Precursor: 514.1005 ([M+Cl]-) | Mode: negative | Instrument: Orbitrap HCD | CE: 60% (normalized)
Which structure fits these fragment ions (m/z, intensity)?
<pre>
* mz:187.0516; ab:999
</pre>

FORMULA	C25H22FN3O4S
RDBE	16
SMILES	CC1Cc2ccccc2N1S(=O)(=O)c1ccc(F)c(C(=O)Nc2ccc3c(c2)CCC(=O)N3)c1
